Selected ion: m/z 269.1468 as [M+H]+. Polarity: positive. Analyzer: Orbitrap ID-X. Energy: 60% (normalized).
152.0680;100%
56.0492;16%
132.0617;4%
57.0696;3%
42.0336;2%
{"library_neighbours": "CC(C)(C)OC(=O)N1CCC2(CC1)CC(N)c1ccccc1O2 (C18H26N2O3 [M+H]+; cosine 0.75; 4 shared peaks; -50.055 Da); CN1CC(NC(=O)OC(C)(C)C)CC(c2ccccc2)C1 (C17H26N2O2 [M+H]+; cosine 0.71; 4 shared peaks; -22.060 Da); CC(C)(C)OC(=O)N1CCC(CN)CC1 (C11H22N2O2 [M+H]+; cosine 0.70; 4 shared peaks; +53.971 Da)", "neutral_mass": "268.1399", "candidate_formulas": "C9H16N8O2 (-0.4 ppm), C16H22ClF (+0.4 ppm), C11H19F3N2O2 (-1.3 ppm), C12H23F2O2P (-3.2 ppm), C13H23ClF2O (-3.8 ppm); 8 CHNOPSFCl formulas within 5 ppm", "formula": "C11H19F3N2O2", "fragments": "152.0680 C6H9F3N+, 132.0617 C6H8F2N+, 56.0492 C3H6N+", "smiles": "CC(C)(C)OC(=O)NC1CNCC(C(F)(F)F)C1"}
